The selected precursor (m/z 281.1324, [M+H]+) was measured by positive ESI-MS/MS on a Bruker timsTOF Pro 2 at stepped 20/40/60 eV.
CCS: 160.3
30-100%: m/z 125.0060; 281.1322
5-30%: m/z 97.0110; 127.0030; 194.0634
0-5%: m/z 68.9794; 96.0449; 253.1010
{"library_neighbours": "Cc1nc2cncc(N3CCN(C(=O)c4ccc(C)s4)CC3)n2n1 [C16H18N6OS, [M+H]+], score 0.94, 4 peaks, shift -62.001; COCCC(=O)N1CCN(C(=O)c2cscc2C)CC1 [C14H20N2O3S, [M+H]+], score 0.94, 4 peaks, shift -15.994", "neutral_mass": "280.1245", "candidate_formulas": "C12H14F2N6 (+1.2 ppm), C14H20N2O2S (+2.1 ppm), C11H19ClF2N4 (-5.4 ppm); 23 CHNOPSFCl formulas within 10 ppm", "formula": "C14H20N2O2S", "smiles": "Cc1cscc1C(=O)N1CCC(N2CCOCC2)C1"}
